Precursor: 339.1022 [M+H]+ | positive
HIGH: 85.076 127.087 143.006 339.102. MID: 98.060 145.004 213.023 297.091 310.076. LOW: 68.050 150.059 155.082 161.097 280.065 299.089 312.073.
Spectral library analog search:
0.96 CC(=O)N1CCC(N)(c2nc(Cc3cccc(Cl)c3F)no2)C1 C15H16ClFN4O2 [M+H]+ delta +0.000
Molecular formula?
C15H16ClFN4O2
Annotated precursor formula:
C15H17ClFN4O2+
Which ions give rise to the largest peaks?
310.076 C14H14ClFN3O2+, 297.091 C13H15ClFN4O+, 143.006 C7H5ClF+, 127.087 C6H11N2O+, 85.076 C4H9N2+
Write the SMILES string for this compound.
CC(=O)N1CCC(N)(c2nc(Cc3c(F)cccc3Cl)no2)C1
Instrument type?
Bruker timsTOF Pro 2
Collision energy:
20/40/60 eV combined
CCS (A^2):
170.8
